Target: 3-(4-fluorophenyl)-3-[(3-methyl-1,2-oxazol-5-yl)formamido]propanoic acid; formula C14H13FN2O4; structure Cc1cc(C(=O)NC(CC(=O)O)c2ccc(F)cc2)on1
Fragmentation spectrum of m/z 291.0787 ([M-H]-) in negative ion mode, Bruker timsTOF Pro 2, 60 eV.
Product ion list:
125.036 [14] "C5H5N2O2-" / 101.041 [8] / 95.029 [100] "C6H4F-"
Ion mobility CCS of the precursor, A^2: 169.2
